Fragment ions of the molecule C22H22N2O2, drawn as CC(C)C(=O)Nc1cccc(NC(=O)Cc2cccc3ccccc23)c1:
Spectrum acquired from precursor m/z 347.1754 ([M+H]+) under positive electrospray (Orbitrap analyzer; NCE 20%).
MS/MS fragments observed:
109.0760 [0.028]
141.0699 [0.095]
179.1179 [0.567]
277.1339 [0.086]
329.1651 [0.060]
347.1753 [1.000]
